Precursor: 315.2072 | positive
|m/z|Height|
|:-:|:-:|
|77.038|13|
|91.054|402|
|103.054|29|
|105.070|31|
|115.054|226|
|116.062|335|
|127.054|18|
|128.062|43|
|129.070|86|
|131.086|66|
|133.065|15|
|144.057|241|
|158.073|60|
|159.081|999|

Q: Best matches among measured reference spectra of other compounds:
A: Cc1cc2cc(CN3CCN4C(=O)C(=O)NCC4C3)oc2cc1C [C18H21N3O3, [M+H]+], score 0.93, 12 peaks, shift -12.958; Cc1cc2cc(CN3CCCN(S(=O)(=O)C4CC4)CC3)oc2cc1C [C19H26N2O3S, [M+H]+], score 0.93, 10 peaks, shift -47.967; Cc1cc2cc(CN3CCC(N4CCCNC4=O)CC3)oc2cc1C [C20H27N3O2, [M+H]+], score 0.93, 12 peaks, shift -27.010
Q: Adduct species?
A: [M+H]+
Q: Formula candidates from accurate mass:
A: C19H26N2O2 (+1.6 ppm), C16H30ClF3 (+3.5 ppm), C17H31O3P (-3.7 ppm), C14H26F4N2O (+5.7 ppm); 18 CHNOPSFCl formulas within 10 ppm
Q: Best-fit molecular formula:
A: C19H26N2O2
Q: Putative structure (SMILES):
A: CNC(=O)CC1CCN(Cc2cc3cc(C)c(C)cc3o2)CC1
Q: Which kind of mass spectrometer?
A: Bruker timsTOF Pro 2
Q: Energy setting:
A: 60 eV
Q: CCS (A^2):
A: 181.5
